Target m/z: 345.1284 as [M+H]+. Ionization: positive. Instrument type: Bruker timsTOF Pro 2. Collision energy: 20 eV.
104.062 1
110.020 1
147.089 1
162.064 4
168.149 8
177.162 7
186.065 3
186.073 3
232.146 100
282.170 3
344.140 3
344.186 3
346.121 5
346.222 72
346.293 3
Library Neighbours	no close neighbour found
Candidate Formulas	C17H23Cl2FN2 (-3.2 ppm), C16H14F2N6O (+4.1 ppm), C18H20N2O3S (+4.8 ppm), C11H14F6N6 (+7.9 ppm), C8H13F5N10 (-9.8 ppm); 80 CHNOPSFCl formulas within 10 ppm
Formula	C18H20N2O3S
Precursor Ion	C18H21N2O3S+
Smiles	Cc1cccc(CS(=O)(=O)NCCN2C(=O)Cc3ccccc32)c1
Name	1-(3-methylphenyl)-N-[2-(2-oxo-2,3-dihydro-1H-indol-1-yl)ethyl]methanesulfonamide
